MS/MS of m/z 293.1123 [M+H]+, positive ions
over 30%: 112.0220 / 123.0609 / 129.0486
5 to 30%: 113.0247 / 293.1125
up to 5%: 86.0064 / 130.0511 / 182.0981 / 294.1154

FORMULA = C15H17FN2OS
PRECURSOR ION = C15H18FN2OS+
FRAGMENTS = 129.0486 C5H9N2S+; 123.0609 C8H8F+; 112.0220 C5H6NS+
SMILES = CC(CC(=O)NC(C)c1nccs1)c1ccc(F)cc1
INSTRUMENT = Bruker timsTOF Pro 2
COLLISION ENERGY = 20 eV
CCS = 160.4
